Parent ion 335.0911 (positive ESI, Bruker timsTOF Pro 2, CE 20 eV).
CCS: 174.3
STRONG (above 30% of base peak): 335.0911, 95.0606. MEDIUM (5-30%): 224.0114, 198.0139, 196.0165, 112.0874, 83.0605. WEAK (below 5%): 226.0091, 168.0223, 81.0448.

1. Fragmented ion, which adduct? [M+H]+
2. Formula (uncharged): C15H15ClN4O3
3. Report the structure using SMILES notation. Cn1nccc1CNC(=O)CN1C(=O)COc2ccc(Cl)cc21
4. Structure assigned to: 2-(6-chloro-3-oxo-3,4-dihydro-2H-1,4-benzoxazin-4-yl)-N-[(1-methyl-1H-pyrazol-5-yl)methyl]acetamide
